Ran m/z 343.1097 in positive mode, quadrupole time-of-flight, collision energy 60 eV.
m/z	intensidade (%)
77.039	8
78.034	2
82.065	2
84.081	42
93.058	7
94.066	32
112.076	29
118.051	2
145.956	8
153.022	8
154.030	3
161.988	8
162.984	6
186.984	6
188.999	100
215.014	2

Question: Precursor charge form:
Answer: [M+H]+
Question: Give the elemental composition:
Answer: C15H20Cl2N4O
Question: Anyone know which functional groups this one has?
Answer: amide; secondary amine; aniline nitrogen; pyridine; piperidine; piperazine; aryl chloride
Question: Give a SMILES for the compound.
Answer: O=C(C1CCNCC1)N1CCN(c2ncc(Cl)cc2Cl)CC1
